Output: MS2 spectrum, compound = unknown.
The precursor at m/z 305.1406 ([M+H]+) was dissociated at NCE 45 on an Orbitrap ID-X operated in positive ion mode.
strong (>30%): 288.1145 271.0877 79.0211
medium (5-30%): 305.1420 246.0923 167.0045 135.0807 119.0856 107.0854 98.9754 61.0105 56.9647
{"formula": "C18H16N4O", "smiles": "N=C(N)c1ccc(-c2ccc(-c3ccc(C(=N)N)cc3)o2)cc1", "name": "Furamidine"}
